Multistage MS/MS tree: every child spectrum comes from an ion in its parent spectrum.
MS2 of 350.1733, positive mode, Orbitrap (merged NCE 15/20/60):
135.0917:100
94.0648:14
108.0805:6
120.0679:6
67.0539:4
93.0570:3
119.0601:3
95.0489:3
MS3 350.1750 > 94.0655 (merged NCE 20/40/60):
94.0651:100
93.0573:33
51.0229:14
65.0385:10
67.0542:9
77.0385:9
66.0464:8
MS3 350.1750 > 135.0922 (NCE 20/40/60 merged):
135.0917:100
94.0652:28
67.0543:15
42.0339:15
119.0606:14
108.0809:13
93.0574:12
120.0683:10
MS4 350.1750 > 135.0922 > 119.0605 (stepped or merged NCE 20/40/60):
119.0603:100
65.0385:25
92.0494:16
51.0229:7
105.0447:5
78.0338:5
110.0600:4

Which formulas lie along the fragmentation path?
C17H25ClN5O+ -(C11H17ClN4O)-> C6H8N+
C17H25ClN5O+ -(C9H14ClN3O)-> C8H11N2+ -(CH4)-> C7H7N2+
{"adduct": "[M+H]+", "formula": "C17H24ClN5O", "smiles": "Cn1cc(CNC2CC(Cn3cc(Cl)cn3)CC2O)c(C2CC2)n1"}
